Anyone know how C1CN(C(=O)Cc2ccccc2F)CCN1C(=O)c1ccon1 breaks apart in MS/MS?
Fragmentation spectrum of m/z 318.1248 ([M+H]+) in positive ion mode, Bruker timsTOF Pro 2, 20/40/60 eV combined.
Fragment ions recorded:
strong (>30%): 182.093 109.045 [C7H6F+] 139.051 [C6H7N2O2+]
medium (5-30%): 96.008 [C4H2NO2+] 318.126 [C16H17FN3O3+] 83.029 165.067
weak (<5%): 95.024 [C4H3N2O+]
Collision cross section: 172.3
